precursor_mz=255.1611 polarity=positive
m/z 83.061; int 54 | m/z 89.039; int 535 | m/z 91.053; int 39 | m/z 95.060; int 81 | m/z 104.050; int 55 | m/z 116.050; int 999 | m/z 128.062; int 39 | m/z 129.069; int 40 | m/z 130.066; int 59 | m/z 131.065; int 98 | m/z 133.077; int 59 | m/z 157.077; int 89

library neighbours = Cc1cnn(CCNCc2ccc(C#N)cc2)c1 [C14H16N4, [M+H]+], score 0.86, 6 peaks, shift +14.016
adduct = [M+H]+
formula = C15H18N4
precursor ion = C15H19N4+
fragments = 157.077 C10H9N2+, 130.066 C9H8N+, 116.050 C8H6N+, 95.060 C5H7N2+, 89.039 C7H5+
smiles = Cc1cnn(CC(C)NCc2ccccc2C#N)c1
instrument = Bruker timsTOF Pro 2
collision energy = 60 eV
ccs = 157.6
